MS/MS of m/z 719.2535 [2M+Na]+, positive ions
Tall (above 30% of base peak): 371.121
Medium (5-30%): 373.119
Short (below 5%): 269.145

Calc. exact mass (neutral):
348.1319
Which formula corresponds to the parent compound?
C15H22F2N2O3S
Instrument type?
Bruker timsTOF Pro 2
Energy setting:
40 eV
CCS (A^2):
246.8
